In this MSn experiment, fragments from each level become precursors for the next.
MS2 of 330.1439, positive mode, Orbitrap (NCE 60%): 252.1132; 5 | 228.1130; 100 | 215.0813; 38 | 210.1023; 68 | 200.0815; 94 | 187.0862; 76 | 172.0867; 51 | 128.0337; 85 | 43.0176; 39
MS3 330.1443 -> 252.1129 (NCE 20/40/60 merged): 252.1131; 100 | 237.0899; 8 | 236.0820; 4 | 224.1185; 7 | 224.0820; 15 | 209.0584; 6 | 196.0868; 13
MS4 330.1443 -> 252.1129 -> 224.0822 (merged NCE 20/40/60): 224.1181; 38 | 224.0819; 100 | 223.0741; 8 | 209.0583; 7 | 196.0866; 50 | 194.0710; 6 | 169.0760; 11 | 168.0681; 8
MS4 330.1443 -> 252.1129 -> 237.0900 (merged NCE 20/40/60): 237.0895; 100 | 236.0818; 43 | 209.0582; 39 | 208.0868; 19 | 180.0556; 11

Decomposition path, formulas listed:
C17H20N3O4+ -(C2H6O3)-> C15H14N3O+ -(C2H4)-> C13H10N3O+
C17H20N3O4+ -(C2H6O3)-> C15H14N3O+ -(CH3)-> C14H11N3O+
Give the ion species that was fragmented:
[M+H]+
What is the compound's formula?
C17H19N3O4
Resolved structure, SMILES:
O(C)CC(=O)N1CCCc2ccc(NC(=O)c3cc(C)on3)cc21
